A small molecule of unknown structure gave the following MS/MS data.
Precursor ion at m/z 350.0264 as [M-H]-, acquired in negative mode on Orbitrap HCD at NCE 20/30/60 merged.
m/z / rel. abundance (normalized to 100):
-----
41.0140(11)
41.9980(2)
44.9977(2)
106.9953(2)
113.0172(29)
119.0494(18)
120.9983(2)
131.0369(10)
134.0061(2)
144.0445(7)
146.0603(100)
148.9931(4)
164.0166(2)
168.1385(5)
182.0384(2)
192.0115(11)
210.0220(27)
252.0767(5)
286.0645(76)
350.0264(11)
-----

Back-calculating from [M-H]-, 350.0264 + 1.0073 yields a neutral mass of 351.0337 Da.
Entry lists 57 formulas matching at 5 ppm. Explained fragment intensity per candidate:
C11H11F2N3O6S 0.0 ppm, 73%
C9H14ClN7O2S2 -0.6 ppm, 73%
C12H15FNO6PS -1.4 ppm, 93%
C13H15ClFNO5S -1.9 ppm, 93%
C14H13N3O4S2 -3.1 ppm, 98%
The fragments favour C14H13N3O4S2 (-3.1 ppm; RDBE 10).
Diagnostic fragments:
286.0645 C14H12N3O2S-, loss of sulfur dioxide (O2S)
210.0220 C9H8NO3S-, loss of C5H4N2OS
148.9931 C7H3NOS-, loss of C7H9N2O3S
146.0603 C9H8NO-, loss of C5H4N2O3S2
131.0369 C8H5NO-, loss of C6H7N2O3S2
119.0494 C8H7O-, loss of C6H5N3O3S2
113.0172 C4H5N2S-, loss of C10H7NO4S
These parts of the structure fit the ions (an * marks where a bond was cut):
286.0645 *c1ccccc1C(O)=C(C(=O)Nc1ncc(C)s1)N(*)C
210.0220 *C1=C(O)c2ccccc2S(=O)(=O)N1C
113.0172 *Nc1ncc(C)s1
State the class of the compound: Benzothiazines
The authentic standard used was meloxicam, C14H13N3O4S2, SMILES O=C(Nc1ncc(C)s1)C1=C(O)c2ccccc2S(=O)(=O)N1C.
